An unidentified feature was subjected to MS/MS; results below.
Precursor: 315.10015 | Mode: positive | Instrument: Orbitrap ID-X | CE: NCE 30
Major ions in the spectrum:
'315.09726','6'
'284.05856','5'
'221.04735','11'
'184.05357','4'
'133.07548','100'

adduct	[M+H]+
formula	C13H18N2O5S
smiles	Cc1cc(=O)c(OCC(=O)NCC2CCS(=O)(=O)C2)c[nH]1
